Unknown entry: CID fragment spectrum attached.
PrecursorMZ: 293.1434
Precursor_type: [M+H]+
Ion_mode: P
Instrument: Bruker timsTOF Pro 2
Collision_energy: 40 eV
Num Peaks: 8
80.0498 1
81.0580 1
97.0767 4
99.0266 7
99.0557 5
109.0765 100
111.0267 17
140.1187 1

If [M+H]+ is correct, the neutral compound is 293.1434 - 1.0073 = 292.1361 Da.
With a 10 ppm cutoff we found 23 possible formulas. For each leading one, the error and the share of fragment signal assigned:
C14H20N4OS +1.2 ppm, 100%
C11H21FN4O2S -2.7 ppm, 100%
C11H18F2N4O3 +4.9 ppm, 100%
The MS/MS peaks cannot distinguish C14H20N4OS from C11H18F2N4O3. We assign C14H20N4OS (+1.2 ppm error, RDBE 7).
Fragment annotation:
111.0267 C6H7S+, loss of C8H14N4O
109.0765 C6H9N2+, loss of C8H12N2OS
99.0557 C4H7N2O+, loss of C10H14N2S
99.0266 C5H7S+, loss of C9H14N4O
97.0767 C5H9N2+, loss of C9H12N2OS
For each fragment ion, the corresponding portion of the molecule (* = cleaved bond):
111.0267 *Cc1cc(C)cs1
109.0765 *Cc1cnn(C)c1C
99.0557 *CNC(=O)N(C)C*
99.0266 *c1cc(C)cs1
Verdict: Cc1csc(CNC(=O)N(C)Cc2cnn(C)c2C)c1 (formula C14H20N4OS).
